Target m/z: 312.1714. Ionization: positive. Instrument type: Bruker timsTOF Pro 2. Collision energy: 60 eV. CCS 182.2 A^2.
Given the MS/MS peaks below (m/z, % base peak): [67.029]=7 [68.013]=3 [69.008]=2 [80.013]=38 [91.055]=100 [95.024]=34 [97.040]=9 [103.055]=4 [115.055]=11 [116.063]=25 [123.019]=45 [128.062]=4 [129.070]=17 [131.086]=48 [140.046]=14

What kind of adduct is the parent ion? [M+H]+
Formula: C18H21N3O2
Any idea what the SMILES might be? CCCn1nc(C(=O)NC2CCCc3ccccc32)ccc1=O
